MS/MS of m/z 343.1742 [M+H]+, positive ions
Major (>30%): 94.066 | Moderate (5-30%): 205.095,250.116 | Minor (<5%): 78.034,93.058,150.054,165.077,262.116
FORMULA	C16H21F3N4O
SMILES	c1(C)nn(CC(F)(F)F)c(C)c1C(C)C(=O)NCc1ccn(C)c1
INSTRUMENT	Bruker timsTOF Pro 2
COLLISION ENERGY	40 eV
CCS	184.0
